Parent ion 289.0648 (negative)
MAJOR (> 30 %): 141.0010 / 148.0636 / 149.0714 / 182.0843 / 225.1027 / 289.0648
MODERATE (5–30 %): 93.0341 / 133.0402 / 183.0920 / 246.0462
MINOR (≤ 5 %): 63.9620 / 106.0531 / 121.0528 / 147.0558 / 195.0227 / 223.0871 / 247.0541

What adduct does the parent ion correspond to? [M-H]-
Mass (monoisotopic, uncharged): 290.0725
Top-ranked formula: C14H14N2O3S
List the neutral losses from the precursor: C2H2O (ketene) to 247.0541
Enter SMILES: CC(=O)Nc1ccc(NS(=O)(=O)c2ccccc2)cc1
Which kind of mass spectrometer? Orbitrap ID-X
Energy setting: NCE 45
